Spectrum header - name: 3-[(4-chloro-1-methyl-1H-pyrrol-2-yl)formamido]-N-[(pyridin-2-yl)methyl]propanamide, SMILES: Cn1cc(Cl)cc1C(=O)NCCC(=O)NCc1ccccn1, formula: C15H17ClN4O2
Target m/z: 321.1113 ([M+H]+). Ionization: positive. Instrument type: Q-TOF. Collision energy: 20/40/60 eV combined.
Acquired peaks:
78.0344 ... 46 <C5H4N+>
87.0001 ... 69
92.0502 ... 215 <C6H6N+>
109.0766 ... 308 <C6H9N2+>
114.0108 ... 116 <C5H5ClN+>
128.0267 ... 31
142.0058 ... 999 <C6H5ClNO+>
145.0768 ... 29 <C9H9N2+>
162.1037 ... 42
163.0882 ... 74
171.0324 ... 82 <C7H8ClN2O+>
188.0823 ... 44 <C10H10N3O+>
206.0928 ... 255 <C10H12N3O2+>
213.0430 ... 205 <C9H10ClN2O2+>
303.1014 ... 30 <C15H16ClN4O+>
321.1118 ... 154 <C15H18ClN4O2+>
